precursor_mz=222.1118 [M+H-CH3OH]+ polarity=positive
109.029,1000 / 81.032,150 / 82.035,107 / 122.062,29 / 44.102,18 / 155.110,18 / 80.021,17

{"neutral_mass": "253.1314", "formula": "C13H19NO4", "groups": "amide, methoxy, pyrrolidine, furan", "smiles": "COCC1CC(OC)CN1C(=O)c1occc1C", "instrument": "Bruker timsTOF Pro 2", "collision_energy": "60 eV", "ccs": "142.4"}
